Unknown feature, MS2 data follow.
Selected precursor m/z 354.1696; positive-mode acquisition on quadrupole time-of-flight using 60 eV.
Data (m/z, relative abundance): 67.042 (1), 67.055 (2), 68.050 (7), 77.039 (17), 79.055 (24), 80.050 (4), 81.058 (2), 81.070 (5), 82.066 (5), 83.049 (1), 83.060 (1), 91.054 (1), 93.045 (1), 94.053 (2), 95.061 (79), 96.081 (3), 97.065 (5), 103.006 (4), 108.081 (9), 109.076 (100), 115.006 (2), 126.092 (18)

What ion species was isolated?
[M+H]+
Mass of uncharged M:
353.1619
Proposed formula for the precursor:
C16H25ClN5O2+
Assigned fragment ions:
109.076 C6H9N2+; 95.061 C5H7N2+; 79.055 C6H7+
Which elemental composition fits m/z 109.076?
C6H9N2+
The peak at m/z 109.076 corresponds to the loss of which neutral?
C10H16ClN3O2
Candidate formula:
C16H24ClN5O2
Degree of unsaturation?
7
Substructure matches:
alcohol, methoxy, secondary amine, pyrazole, aryl chloride
Any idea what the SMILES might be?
COCn1ncc(C)c1CNC1CC(Cn2cc(Cl)cn2)CC1O
